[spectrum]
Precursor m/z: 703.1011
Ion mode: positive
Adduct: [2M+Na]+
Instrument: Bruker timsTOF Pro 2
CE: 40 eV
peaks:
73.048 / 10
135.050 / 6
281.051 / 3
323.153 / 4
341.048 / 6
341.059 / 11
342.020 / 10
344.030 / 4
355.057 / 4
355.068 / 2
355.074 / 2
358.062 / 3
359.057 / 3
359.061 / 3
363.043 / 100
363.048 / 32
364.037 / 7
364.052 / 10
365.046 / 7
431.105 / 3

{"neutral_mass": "340.0551", "formula": "C14H16N2O4S2"}
